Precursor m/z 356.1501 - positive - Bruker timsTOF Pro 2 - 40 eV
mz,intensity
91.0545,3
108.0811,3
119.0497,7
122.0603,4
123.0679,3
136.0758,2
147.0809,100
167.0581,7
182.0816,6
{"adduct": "[M+H]+", "formula": "C20H21NO5", "smiles": "CN(C(=O)Cc1ccc2c(c1)CCCO2)c1ccc(OCC(=O)O)cc1"}
